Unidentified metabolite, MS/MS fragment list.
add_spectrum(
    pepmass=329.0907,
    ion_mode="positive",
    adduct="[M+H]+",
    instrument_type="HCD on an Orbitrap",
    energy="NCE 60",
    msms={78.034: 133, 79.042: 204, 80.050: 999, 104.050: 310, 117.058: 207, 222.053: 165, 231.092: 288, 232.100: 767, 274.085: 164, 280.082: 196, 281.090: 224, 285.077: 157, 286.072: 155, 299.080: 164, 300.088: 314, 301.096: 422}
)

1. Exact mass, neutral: 328.0823
2. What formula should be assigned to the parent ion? C18H12F3N2O+
3. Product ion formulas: 301.096 C17H12F3N2+; 300.088 C17H11F3N2+; 232.100 C16H12N2+; 104.050 C7H6N+; 80.050 C5H6N+
4. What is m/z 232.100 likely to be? C16H12N2+
5. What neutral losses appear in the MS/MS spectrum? CO (carbon monoxide) to 301.096
6. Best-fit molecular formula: C18H11F3N2O
7. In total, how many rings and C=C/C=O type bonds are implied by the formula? 13
8. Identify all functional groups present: ketone, benzene ring, pyridine, trifluoromethyl
9. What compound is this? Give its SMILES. O=C(C=Cc1ccc2ccc(C(F)(F)F)cc2n1)c1ccncc1
